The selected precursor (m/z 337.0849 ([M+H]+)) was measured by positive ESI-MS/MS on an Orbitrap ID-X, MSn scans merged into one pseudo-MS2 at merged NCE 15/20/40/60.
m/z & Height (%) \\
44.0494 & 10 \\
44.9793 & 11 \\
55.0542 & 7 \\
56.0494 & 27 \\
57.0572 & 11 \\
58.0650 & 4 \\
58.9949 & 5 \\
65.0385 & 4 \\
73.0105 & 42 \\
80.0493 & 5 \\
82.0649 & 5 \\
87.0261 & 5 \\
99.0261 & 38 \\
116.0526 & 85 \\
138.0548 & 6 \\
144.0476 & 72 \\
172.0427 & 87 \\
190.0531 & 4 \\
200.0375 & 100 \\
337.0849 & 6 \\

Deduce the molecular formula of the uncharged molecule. C15H16N2O5S
Resolved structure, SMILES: C1(C)SC(C)C(=O)N(CC(=O)Nc2ccc3c(c2)OCO3)C1=O
